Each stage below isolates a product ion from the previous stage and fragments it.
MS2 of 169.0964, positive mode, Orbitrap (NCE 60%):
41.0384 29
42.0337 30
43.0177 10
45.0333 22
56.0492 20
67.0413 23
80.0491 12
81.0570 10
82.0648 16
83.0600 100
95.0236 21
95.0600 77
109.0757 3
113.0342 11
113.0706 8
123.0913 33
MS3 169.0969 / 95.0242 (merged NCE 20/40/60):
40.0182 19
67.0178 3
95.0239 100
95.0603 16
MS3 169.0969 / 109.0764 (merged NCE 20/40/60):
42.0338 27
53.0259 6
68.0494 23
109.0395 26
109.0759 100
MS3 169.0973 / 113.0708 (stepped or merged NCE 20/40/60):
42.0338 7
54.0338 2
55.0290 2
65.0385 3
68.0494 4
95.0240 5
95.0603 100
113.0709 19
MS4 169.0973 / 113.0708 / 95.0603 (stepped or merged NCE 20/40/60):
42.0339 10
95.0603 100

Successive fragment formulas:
C8H13N2O2+, minus C4H10O gives C4H3N2O+
C8H13N2O2+, minus C2H4O2 gives C6H9N2+
C8H13N2O2+, minus C3H4O gives C5H9N2O+, minus H2O gives C5H7N2+
ADDUCT	[M+H]+
FORMULA	C8H12N2O2
SMILES	CCC(C(=O)O)n1nccc1C
